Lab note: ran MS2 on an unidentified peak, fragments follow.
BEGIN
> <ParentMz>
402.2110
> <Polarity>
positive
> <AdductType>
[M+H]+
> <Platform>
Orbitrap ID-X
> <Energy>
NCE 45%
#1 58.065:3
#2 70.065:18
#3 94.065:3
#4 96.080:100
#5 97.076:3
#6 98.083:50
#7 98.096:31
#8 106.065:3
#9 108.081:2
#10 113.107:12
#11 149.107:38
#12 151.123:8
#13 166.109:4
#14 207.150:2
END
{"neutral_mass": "401.2039", "precursor_ion": "C18H27F3N5O2+", "fragments": "149.107 C9H13N2+; 98.096 C6H12N+; 98.083 C5H10N2+; 96.080 C6H10N+; 70.065 C4H8N+", "formula": "C18H26F3N5O2", "rdbe": "7", "groups": "tertiary amine; piperidine; piperazine; trifluoromethyl; alkyne", "smiles": "CN1CCN(CC#CCOC2CCN(Cc3nnc(C(F)(F)F)o3)CC2)CC1"}
